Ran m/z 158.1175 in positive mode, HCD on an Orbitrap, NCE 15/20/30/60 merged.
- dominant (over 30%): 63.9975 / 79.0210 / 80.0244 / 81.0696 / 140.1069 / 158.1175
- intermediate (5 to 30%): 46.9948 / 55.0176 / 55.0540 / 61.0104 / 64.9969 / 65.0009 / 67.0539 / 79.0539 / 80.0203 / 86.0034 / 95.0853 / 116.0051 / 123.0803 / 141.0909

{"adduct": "[M+H]+", "formula": "C8H15NO2", "smiles": "NCC1(CC(=O)O)CCCC1", "name": "Gababutin"}
